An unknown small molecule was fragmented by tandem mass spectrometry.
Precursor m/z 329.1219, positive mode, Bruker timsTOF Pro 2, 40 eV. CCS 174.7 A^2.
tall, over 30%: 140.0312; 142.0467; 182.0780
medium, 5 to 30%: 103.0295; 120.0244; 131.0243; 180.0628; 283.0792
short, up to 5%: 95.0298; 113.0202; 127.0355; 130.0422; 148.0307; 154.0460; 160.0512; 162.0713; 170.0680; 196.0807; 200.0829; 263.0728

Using [M+H]+, the arithmetic 329.1219 - 1.0073 gives 328.1146 Da for M.
formula_candidates=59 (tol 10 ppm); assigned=C17H14F2N4O; error=+3.2 ppm; rdbe=12
Assign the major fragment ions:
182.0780 C10H10F2N+, loss of C7H5N3O
180.0628 C10H8F2N+, loss of C7H7N3O
142.0467 C7H6F2N+, loss of C10H9N3O
140.0312 C7H4F2N+, loss of C10H11N3O
103.0295 C6H3N2+, loss of C11H12F2N2O
Annotated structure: 5-cyano-N-[1-(2,6-difluorophenyl)pyrrolidin-3-yl]pyridine-2-carboxamide (C17H14F2N4O), N#Cc1ccc(C(=O)NC2CCN(c3c(F)cccc3F)C2)nc1
